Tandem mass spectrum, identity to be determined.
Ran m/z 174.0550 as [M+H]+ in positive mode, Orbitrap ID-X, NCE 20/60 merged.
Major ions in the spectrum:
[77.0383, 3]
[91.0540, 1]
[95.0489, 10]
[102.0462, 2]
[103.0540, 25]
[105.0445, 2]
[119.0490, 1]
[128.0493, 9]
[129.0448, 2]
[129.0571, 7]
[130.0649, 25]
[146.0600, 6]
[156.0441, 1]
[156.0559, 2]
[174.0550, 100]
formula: C10H7NO2
smiles: O=C(O)c1cccc2cnccc12
name: Isoquinoline-5-carboxylic acid
